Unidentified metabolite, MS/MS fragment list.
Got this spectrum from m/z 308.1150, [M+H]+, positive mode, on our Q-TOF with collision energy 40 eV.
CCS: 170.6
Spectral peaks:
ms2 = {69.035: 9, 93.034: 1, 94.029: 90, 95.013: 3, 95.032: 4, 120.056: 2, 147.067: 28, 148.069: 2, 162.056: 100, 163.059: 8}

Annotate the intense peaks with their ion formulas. 162.056 C9H8NO2+, 147.067 C7H7N4+, 94.029 C5H4NO+, 69.035 C4H5O+
Fragment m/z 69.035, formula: C4H5O+
Suggest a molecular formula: C16H13N5O2
Molecular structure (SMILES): Cc1oc(-c2ccco2)nc1Cn1ccnc1-c1cnccn1
